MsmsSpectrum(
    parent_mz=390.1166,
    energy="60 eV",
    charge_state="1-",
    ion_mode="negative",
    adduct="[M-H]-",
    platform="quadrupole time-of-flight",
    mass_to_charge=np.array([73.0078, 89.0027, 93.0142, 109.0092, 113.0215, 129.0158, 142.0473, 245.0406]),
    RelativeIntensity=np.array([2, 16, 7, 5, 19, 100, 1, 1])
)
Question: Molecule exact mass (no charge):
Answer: 391.1231
Question: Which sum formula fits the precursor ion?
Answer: C20H18F2NO5-
Question: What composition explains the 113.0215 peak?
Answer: C6H3F2-
Question: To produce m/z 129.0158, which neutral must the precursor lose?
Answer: C14H15NO4
Question: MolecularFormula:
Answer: C20H19F2NO5
Question: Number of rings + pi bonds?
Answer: 11
Question: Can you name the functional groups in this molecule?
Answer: carboxylic acid; amide; benzene ring; morpholine; aryl fluoride
Question: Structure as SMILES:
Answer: O=C(O)CC1CN(C(=O)C(Oc2ccc(F)c(F)c2)c2ccccc2)CCO1
